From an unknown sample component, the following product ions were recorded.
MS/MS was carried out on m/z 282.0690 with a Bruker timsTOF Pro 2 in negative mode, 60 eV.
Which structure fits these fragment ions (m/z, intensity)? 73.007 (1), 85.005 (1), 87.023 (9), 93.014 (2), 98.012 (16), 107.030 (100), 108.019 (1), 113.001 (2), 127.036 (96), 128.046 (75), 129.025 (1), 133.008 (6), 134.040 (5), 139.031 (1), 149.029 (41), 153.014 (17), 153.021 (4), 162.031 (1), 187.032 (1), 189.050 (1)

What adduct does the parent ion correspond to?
[M-H]-
Q: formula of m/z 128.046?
C4H6N3O2-
Loss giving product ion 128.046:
C8H4F2O
What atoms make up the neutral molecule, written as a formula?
C12H11F2N3O3
Note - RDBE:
8
Functional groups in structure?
amide; phenol; benzene ring; aryl fluoride
Structure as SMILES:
CN(Cc1noc(O)n1)C(=O)Cc1cc(F)ccc1F
